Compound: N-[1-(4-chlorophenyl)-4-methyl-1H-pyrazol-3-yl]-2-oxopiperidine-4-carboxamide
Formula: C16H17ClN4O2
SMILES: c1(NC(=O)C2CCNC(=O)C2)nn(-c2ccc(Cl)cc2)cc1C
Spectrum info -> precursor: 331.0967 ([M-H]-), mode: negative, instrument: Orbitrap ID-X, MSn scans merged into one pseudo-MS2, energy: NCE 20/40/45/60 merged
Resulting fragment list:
# low (0-5%)
96.046 205.041
# mid (5-30%)
41.998 117.046 124.040 166.062 206.049
# high (30-100%)
331.096
